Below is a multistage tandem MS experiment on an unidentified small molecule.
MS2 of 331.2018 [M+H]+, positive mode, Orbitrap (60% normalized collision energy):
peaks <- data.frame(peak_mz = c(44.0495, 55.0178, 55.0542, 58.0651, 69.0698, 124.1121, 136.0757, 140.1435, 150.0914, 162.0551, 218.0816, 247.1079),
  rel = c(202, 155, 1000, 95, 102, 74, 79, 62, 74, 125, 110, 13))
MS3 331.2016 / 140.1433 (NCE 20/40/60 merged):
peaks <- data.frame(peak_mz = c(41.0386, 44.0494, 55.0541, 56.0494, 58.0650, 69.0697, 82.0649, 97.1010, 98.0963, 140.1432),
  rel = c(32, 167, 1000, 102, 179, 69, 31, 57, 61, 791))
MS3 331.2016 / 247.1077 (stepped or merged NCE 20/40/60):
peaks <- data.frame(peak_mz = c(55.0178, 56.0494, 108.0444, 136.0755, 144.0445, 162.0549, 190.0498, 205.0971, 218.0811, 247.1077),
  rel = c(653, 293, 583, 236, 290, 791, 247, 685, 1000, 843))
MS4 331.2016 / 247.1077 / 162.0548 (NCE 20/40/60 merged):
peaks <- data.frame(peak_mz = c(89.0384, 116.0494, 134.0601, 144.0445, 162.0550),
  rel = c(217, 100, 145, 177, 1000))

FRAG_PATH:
C19H27N2O3+, minus C10H9NO3 gives C9H18N+
C19H27N2O3+, minus C6H12 gives C13H15N2O3+, minus C4H7NO gives C9H8NO2+
Question: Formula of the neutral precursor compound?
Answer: C19H26N2O3
Question: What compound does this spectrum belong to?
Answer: 1-(4-ethoxyphenyl)-3-(2-ethyl-1-piperidinyl)-2,5-pyrrolidinedione
Question: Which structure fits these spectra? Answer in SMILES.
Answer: CCOc1ccc(N2C(=O)CC(N3CCCCC3CC)C2=O)cc1
